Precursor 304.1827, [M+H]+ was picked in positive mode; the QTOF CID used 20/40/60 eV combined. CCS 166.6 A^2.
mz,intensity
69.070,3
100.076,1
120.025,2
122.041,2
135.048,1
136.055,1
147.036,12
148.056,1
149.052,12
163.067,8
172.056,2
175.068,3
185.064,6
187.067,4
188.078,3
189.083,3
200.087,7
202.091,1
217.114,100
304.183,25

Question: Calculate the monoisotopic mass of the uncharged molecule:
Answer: 303.1747
Question: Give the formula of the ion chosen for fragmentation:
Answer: C17H23FN3O+
Question: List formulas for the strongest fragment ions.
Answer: 217.114 C13H14FN2+, 200.087 C13H11FN+, 187.067 C11H8FN2+, 185.064 C12H8FN+, 175.068 C10H8FN2+, 163.067 C9H8FN2+, 149.052 C8H6FN2+, 147.036 C8H4FN2+
Question: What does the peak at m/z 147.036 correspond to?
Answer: C8H4FN2+
Question: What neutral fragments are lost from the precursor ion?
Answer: C4H9NO (morpholine) to 217.114
Question: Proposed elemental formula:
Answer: C17H22FN3O
Question: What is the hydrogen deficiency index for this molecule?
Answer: 8
Question: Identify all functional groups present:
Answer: tertiary amine, aniline nitrogen, nitrile, benzene ring, piperidine, morpholine, aryl fluoride
Question: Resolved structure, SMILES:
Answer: C1CN(c2ccc(F)cc2C#N)CCC1CN1CCOCC1
